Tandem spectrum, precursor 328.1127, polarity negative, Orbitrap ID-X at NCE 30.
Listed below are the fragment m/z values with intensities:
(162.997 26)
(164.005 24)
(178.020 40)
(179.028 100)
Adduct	[M-H]-
Formula	C17H19N3O2S
Name	Ufiprazole
Smiles	COc1ccc2nc(SCc3ncc(C)c(OC)c3C)[nH]c2c1
